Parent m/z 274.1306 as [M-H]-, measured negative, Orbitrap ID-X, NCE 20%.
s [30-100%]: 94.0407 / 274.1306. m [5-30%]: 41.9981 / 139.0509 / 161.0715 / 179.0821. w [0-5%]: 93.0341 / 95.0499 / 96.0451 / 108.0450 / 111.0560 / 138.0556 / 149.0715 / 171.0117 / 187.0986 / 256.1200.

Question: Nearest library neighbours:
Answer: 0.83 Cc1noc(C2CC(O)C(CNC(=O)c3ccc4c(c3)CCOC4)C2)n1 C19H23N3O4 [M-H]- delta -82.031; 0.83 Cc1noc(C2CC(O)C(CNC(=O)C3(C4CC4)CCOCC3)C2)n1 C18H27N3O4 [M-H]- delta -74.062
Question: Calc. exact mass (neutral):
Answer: 275.1382
Question: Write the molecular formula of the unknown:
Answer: C13H17N5O2
Question: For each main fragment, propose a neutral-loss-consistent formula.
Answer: 179.0821 C9H11N2O2-, 161.0715 C9H9N2O-, 139.0509 C6H7N2O2-, 111.0560 C5H7N2O-, 94.0407 C4H4N3-
Question: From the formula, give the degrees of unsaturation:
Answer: 8
Question: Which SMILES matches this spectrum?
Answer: Cc1noc(C2CC(O)C(CNc3cnccn3)C2)n1
